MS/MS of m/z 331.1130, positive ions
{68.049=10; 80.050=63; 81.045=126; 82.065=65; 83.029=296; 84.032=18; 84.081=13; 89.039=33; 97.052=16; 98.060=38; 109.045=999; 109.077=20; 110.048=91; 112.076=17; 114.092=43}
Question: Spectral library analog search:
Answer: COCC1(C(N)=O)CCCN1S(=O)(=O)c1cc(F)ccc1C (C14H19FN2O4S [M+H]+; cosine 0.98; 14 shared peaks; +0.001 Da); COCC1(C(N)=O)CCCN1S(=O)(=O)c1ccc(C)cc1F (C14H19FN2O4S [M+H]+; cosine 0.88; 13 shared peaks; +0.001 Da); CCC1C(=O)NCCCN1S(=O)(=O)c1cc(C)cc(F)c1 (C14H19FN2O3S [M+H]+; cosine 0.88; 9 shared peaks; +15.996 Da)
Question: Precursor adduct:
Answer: [M+H]+
Question: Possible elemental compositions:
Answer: C15H15FN6S (-1.7 ppm), C14H19FN2O4S (+2.3 ppm), C7H14ClF3N10 (+4.2 ppm), C12H25Cl2N2O2P (+8.0 ppm), C12H19ClN6OS (+8.4 ppm); 74 CHNOPSFCl formulas within 10 ppm
Question: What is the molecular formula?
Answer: C14H19FN2O4S
Question: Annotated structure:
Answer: COCC1(C(N)=O)CCCN1S(=O)(=O)c1ccc(F)cc1C
Question: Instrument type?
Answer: Bruker timsTOF Pro 2
Question: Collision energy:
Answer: 60 eV
Question: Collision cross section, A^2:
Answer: 166.0
